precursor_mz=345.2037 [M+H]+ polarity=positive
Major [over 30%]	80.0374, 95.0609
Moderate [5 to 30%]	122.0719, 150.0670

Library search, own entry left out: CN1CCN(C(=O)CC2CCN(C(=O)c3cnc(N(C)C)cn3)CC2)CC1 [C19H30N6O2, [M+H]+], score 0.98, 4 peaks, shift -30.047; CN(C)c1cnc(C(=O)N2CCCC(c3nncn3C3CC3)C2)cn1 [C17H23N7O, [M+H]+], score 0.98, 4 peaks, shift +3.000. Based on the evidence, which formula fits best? C17H24N6O2. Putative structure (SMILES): CC(C)c1nc(C2(NC(=O)c3cnc(N(C)C)cn3)CCCC2)no1. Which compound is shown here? 5-(dimethylamino)-N-{1-[5-(propan-2-yl)-1,2,4-oxadiazol-3-yl]cyclopentyl}pyrazine-2-carboxamide. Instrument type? Bruker timsTOF Pro 2. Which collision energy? 60 eV. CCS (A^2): 186.6.
